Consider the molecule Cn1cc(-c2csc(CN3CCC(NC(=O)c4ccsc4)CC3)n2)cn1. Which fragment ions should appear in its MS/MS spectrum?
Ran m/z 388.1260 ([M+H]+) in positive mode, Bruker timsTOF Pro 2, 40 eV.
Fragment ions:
225.087 : 3 | 223.091 : 43 | 194.064 : 3 | 182.045 : 7 | 180.048 : 100 | 178.044 : 51 | 138.025 : 30 | 112.987 : 4
110.990 : 82 | 96.081 : 2 | 82.065 : 2
